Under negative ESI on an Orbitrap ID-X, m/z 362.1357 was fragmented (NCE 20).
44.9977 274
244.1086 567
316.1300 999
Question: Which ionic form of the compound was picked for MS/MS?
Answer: [M+HCOO]-
Question: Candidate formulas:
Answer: C16H19N3O4 (-0.2 ppm), C10H20N7O3P (+3.1 ppm), C13H20FN3O5 (-3.8 ppm), C11H19F4N3O3 (+3.9 ppm), C12H26F2NO2PS (-4.7 ppm); 19 CHNOPSFCl formulas within 5 ppm
Question: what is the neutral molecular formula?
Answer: C16H19N3O4
Question: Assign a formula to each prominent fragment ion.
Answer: 316.1300 C16H18N3O4-; 244.1086 C13H14N3O2-; 44.9977 CHO2-
